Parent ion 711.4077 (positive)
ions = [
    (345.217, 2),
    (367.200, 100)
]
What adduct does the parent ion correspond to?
[2M+Na]+
Chemical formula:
C20H28N2O3
Fragment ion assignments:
367.200 C20H28N2NaO3+
Instrument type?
Bruker timsTOF Pro 2
CE:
stepped 20/40/60 eV
CCS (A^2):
275.9
